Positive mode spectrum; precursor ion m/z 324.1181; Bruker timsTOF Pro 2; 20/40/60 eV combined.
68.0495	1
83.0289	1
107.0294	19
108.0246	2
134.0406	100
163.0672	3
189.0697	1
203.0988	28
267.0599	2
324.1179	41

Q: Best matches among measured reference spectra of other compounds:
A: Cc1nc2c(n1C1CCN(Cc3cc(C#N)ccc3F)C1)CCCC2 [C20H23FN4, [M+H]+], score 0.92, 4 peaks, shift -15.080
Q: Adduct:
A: [M+H]+
Q: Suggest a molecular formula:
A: C15H18FN3O2S
Q: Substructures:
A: tertiary amine; nitrile; sulfonamide; benzene ring; pyrrolidine; aryl fluoride
Q: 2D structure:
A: N#Cc1ccc(CN2CCC(S(=O)(=O)NC3CC3)C2)c(F)c1
Q: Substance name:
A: 1-[(4-cyano-2-fluorophenyl)methyl]-N-cyclopropylpyrrolidine-3-sulfonamide
